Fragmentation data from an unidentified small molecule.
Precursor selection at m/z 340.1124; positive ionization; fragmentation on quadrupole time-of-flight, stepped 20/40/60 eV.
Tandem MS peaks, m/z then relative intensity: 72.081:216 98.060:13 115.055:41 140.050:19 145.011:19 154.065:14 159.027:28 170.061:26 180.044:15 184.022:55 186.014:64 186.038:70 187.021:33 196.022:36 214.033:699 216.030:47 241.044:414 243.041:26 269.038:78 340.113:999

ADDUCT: [M+H]+
FORMULA: C18H17N3O2S
NAME: 2-[2-oxo-2-(pyrrolidin-1-yl)ethyl]-5-phenyl-3H,4H-thieno[2,3-d]pyrimidin-4-one
SMILES: O=C(Cc1nc2scc(-c3ccccc3)c2c(=O)[nH]1)N1CCCC1
